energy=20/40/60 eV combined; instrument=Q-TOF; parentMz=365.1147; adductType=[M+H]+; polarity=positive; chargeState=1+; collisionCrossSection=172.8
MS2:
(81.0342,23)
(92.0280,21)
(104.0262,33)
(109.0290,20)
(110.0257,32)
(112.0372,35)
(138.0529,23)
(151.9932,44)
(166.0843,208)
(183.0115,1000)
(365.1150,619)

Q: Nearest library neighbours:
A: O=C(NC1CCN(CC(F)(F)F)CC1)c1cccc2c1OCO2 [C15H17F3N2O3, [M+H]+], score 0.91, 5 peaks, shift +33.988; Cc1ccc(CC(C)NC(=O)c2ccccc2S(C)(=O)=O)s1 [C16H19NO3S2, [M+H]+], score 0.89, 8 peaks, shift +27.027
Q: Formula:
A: C15H19F3N2O3S
Q: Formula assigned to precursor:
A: C15H20F3N2O3S+
Q: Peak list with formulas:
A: 183.0115 C8H7O3S+; 166.0843 C7H11F3N+; 112.0372 C3H5F3N+
Q: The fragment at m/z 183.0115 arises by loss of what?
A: C7H13F3N2
Q: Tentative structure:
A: CS(=O)(=O)c1ccccc1C(=O)NC1CCN(CC(F)(F)F)CC1
Q: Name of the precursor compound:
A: 2-methanesulfonyl-N-[1-(2,2,2-trifluoroethyl)piperidin-4-yl]benzamide
